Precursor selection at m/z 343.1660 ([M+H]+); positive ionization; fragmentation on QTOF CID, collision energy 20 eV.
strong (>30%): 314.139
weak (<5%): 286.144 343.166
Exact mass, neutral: 342.1580. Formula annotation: C19H22N2O4. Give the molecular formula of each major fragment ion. 314.139 C18H20NO4+. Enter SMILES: O=C1NCC(C(=O)N2CC(C(=O)OC)C(C3CC3)C2)c2ccccc21.
